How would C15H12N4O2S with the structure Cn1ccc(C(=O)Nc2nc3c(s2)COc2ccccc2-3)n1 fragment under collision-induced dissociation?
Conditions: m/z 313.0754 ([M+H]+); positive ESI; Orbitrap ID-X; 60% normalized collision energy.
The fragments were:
188.016 26 C10H6NOS+
127.050 646
109.039 999 C5H5N2O+
54.034 52
